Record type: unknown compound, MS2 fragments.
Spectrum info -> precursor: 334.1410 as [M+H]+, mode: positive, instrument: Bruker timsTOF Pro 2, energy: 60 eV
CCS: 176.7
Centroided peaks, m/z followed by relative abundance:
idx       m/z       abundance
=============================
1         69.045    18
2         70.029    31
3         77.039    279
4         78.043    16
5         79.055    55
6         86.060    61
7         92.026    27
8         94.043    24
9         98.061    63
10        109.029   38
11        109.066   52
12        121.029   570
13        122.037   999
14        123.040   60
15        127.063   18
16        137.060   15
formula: C16H19N3O5
smiles: COc1ccccc1OCC(=O)N1CCOCC1c1nc(C)no1
